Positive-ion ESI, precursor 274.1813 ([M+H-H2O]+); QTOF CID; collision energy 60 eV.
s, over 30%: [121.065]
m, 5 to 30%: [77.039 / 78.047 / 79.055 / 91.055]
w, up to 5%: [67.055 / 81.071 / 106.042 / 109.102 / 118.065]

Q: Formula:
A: C17H25NO3
Q: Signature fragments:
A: 121.065 = methoxybenzyl, 91.055 = benzyl/tropylium, 77.039 = phenyl
Q: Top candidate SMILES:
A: COc1ccc(CC(=O)NCC2(O)CCCCCC2)cc1
Q: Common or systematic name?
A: N-[(1-hydroxycycloheptyl)methyl]-2-(4-methoxyphenyl)acetamide
